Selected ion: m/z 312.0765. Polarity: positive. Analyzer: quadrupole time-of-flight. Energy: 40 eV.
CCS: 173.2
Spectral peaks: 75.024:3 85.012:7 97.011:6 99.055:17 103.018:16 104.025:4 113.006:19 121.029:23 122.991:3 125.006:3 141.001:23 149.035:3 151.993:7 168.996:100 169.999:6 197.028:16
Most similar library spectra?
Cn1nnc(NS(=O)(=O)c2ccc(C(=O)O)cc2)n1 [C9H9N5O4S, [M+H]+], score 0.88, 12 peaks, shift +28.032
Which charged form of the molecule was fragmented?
[M+H]+
Elemental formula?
C11H13N5O4S
Major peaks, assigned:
168.996 C7H5O3S+, 141.001 C6H5O2S+, 121.029 C7H5O2+
In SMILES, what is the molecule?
CCOC(=O)c1ccc(S(=O)(=O)Nc2nnn(C)n2)cc1
